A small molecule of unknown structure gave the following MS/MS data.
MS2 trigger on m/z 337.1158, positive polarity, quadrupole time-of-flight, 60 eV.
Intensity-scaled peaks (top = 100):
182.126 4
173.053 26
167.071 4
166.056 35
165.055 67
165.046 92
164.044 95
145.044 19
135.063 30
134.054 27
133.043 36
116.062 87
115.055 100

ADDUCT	[M+H]+
NEUTRAL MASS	336.1086
FORMULA	C17H15F3N2O2
RDBE	10
GROUPS	amide; benzene ring; trifluoromethyl
SMILES	O=C(NC1(C(F)(F)F)CCc2ccccc21)c1cc(C2CC2)no1
NAME	3-cyclopropyl-N-[1-(trifluoromethyl)-2,3-dihydro-1H-inden-1-yl]-1,2-oxazole-5-carboxamide
